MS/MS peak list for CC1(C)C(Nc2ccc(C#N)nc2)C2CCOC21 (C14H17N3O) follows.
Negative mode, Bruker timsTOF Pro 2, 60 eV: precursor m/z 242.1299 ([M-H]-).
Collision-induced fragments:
156.0565 202
143.0615 73
142.0400 120
141.0488 63
118.0452 184
118.0416 404
116.0252 517
115.0289 57
103.0304 999
91.0300 217
